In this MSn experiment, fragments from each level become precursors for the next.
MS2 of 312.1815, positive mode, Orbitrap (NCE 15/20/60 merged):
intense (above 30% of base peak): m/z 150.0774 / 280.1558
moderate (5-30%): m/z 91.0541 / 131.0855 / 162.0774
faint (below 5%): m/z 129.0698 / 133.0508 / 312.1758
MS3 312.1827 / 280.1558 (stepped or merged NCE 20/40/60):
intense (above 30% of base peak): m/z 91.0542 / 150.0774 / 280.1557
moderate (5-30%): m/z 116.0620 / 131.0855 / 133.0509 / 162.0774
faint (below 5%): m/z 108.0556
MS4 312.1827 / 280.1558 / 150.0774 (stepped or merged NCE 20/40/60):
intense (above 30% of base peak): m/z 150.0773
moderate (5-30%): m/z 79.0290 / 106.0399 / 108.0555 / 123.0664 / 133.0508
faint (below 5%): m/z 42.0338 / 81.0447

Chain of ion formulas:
C17H22N5O+, minus CH4O gives C16H18N5+, minus C10H10 gives C6H8N5+
ADDUCT	[M+H]+
FORMULA	C17H21N5O
SMILES	CCC(CNc1ncnc2c1ncn2C)(OC)c1ccccc1
